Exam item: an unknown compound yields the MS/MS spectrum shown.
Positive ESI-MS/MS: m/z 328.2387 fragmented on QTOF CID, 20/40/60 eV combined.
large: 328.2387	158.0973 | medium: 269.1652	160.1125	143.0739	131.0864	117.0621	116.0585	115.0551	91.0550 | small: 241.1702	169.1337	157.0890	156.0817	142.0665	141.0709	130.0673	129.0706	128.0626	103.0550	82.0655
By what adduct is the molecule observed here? [M+H]+. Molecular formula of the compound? C20H29N3O. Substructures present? amide, tertiary amine, nitrile, benzene ring, piperidine. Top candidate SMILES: CC(C)NC(=O)C1CCN(Cc2ccccc2C(C)(C)C#N)CC1.
